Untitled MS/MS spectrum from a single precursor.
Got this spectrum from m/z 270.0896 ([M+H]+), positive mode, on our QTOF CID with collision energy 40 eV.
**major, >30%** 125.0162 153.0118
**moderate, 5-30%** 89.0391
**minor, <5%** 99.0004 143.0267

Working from [M+H]+: M = 270.0896 - 1.0073 = 269.0823 Da.
For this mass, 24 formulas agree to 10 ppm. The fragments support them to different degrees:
C13H16ClNO3 +1.7 ppm, 100%
C12H16NO4P +2.3 ppm, 100%
C11H15N3O3S -4.0 ppm, 100%
C6H13ClFN7O2 +7.4 ppm, 100%
C6H10F3N7O2 -9.2 ppm, 100%
Although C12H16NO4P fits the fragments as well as C13H16ClNO3 does, the formula is C13H16ClNO3 (+1.7 ppm, RDBE 6).
Product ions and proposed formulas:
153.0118 C8H6ClO+, loss of C5H11NO2
125.0162 C7H6Cl+, loss of C6H11NO3; chlorobenzyl
89.0391 C7H5+, loss of C6H12ClNO3
Each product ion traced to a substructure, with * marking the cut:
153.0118 *C(=O)c1ccc(Cl)c(C)c1
125.0162 *c1ccc(Cl)c(C)c1
89.0391 *c1ccc(*)c(C)c1
The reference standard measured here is 2-[1-(4-chloro-3-methylphenyl)-N-propylformamido]acetic acid, C13H16ClNO3, C(C)CN(CC(=O)O)C(=O)c1ccc(Cl)c(C)c1.
